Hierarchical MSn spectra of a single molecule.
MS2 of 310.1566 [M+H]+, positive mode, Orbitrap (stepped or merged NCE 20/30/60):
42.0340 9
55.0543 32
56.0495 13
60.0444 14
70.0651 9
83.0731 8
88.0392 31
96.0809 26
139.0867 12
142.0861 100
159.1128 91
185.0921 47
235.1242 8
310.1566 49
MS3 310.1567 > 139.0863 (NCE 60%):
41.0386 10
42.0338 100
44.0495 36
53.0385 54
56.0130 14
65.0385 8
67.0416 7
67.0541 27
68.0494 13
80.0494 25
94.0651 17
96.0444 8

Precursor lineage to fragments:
C15H21FN3O3+ -(C8H10FNO2)-> C7H11N2O+
Which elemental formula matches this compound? C15H20FN3O3. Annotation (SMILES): Cc1cc(F)cc(NC(=O)NC2CCN(CC(=O)O)CC2)c1.
